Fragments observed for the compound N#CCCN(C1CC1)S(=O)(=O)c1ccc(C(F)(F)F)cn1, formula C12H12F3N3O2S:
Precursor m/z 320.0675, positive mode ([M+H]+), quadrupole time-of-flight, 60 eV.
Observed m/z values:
Peak m/z	Intensity
68.050	81
68.995	41
70.065	922
75.004	172
76.019	27
95.061	61
96.025	26
117.058	117
119.011	62
126.015	710
131.059	25
146.022	999
148.036	90
157.988	77
160.036	47
161.046	108
174.053	49
177.994	24
186.053	25
199.048	46
Ion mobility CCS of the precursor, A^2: 160.3
